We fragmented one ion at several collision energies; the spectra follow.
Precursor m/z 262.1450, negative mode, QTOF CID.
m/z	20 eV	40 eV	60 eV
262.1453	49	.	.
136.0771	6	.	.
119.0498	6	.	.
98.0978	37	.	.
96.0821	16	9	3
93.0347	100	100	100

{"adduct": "[M-H]-", "fragments": "98.0978 C6H12N-; 96.0821 C6H10N-; 93.0347 C6H5O-", "formula": "C15H21NO3", "smiles": "c1(C(=O)O)ccccc1OCCN1CCCCC1C", "name": "2-[2-(2-methylpiperidin-1-yl)ethoxy]benzoic acid"}
